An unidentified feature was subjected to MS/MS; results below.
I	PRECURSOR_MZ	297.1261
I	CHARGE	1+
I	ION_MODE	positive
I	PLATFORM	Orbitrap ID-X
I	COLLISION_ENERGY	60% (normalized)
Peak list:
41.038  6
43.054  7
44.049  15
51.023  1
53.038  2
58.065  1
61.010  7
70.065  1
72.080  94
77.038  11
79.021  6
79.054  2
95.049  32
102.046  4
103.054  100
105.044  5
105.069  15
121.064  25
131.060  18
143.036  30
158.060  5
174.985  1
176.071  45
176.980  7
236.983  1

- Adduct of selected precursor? [M+H]+
- Monoisotopic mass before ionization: 296.1195
- State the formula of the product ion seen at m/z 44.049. C2H6N+
- For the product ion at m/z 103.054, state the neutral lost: C6H14N2O3S
- Based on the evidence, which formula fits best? C14H20N2O3S
- How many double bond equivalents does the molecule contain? 6
- SMILES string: C(C)CN(CC(=O)NC)S(=O)(=O)c1ccc(C=C)cc1
